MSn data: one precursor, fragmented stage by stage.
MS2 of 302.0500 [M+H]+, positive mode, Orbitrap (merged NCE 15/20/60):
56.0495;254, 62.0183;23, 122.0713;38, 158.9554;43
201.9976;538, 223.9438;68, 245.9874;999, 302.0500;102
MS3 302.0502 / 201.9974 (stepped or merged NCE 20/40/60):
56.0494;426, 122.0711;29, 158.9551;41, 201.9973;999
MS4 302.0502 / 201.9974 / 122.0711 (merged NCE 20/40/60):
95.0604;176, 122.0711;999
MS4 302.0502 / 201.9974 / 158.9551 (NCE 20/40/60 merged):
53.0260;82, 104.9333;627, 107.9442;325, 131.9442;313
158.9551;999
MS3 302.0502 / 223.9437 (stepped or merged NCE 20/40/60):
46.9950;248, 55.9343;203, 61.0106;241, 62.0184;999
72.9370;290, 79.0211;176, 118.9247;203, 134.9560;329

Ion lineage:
C11H17BrN3O2+, minus C5H8O2 gives C6H9BrN3+, minus BrH gives C6H8N3+
C11H17BrN3O2+, minus C5H8O2 gives C6H9BrN3+, minus C2H5N gives C4H4BrN2+
C11H17BrN3O2+, minus C4H14O gives C7H3BrN3O+
Question: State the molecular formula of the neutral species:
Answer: C11H16BrN3O2
Question: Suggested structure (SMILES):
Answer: CC(C)(C)OC(=O)N1CCn2c(Br)cnc2C1
